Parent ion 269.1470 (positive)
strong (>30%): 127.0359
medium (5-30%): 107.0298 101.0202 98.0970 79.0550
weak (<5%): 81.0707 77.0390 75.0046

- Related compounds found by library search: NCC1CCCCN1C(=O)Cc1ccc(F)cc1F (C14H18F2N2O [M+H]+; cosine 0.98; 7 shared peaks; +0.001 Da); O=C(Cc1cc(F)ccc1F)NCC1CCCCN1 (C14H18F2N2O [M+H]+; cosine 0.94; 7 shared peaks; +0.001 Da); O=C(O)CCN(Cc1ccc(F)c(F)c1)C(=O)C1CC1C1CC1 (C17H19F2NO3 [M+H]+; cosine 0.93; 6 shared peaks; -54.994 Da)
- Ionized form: [M+H]+
- Which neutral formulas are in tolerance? C9H16N8O2 (+0.4 ppm), C14H18F2N2O (+3.7 ppm), C7H21N6O3P (-5.8 ppm), C11H25ClN2OS (+7.9 ppm); 17 CHNOPSFCl formulas within 10 ppm
- So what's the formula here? C14H18F2N2O
- Proposed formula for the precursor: C14H19F2N2O+
- Note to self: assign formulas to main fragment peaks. 127.0359 C7H5F2+; 98.0970 C6H12N+; 81.0707 C6H9+; 77.0390 C6H5+
- Propose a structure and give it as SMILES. c1c(CC(=O)N2CCCCC2CN)ccc(F)c1F
- Instrument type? Bruker timsTOF Pro 2
- Energy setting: 60 eV
